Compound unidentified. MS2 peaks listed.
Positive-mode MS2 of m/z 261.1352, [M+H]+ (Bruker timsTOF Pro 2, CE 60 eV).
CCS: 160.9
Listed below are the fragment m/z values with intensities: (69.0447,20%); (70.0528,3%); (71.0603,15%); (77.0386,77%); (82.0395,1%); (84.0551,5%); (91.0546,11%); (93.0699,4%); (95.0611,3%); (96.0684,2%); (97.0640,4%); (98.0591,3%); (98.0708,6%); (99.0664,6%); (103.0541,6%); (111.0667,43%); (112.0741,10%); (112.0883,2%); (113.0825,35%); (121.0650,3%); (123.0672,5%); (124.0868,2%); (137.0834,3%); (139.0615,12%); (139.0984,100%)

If [M+H]+ is correct, the neutral compound is 261.1352 - 1.0073 = 260.1279 Da.
Taking C13H16N4O2 from the 11 candidates at 10 ppm (+2.3 ppm error, RDBE 8).
With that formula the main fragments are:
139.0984 C6H11N4+, loss of C7H6O2
139.0615 C5H7N4O+, loss of C8H10O
113.0825 C4H9N4+, loss of C9H8O2
111.0667 C4H7N4+, loss of C9H10O2
103.0541 C8H7+, loss of C5H10N4O2
99.0664 C3H7N4+, loss of C10H10O2
98.0708 C4H8N3+, loss of C9H9NO2
91.0546 C7H7+, loss of C6H10N4O2
77.0386 C6H5+, loss of C7H12N4O2; phenyl
Which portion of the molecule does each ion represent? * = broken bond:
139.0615 *C(=O)Nc1nc(C)nn1C
113.0825 *Nc1nc(C)nn1C
111.0667 *Nc1nc(C)nn1C
98.0708 *c1nc(C)nn1C
On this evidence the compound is N-(1,3-dimethyl-1H-1,2,4-triazol-5-yl)-2-phenoxypropanamide (C13H16N4O2), SMILES Cc1nc(NC(=O)C(C)Oc2ccccc2)n(C)n1.
